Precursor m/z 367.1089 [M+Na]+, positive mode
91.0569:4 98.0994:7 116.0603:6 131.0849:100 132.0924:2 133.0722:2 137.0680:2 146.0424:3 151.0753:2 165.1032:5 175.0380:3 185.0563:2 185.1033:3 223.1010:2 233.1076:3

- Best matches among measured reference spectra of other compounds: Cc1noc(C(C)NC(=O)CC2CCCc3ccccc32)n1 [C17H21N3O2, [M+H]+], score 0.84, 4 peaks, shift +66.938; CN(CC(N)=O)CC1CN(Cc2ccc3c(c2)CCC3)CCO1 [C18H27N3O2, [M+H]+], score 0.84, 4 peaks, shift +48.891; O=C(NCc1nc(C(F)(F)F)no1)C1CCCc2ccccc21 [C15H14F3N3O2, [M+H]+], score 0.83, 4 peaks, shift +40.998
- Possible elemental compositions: C18H20N2O3S (+0.6 ppm), C23H17FO2 (-4.6 ppm), C12H20ClF3N4O2 (-8.7 ppm), C13H18F2N6OS (-9.9 ppm); 79 CHNOPSFCl formulas within 10 ppm
- Predicted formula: C18H20N2O3S
- m/z 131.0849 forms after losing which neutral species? C8H9N2NaO3S
- Enter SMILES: CC(=O)Nc1ccc(S(=O)(=O)NC2CCc3cc(C)ccc32)cc1
- Substance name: N-{4-[(5-methyl-2,3-dihydro-1H-inden-1-yl)sulfamoyl]phenyl}acetamide
- Instrument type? Bruker timsTOF Pro 2
- Collision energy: 40 eV
- CCS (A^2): 184.2
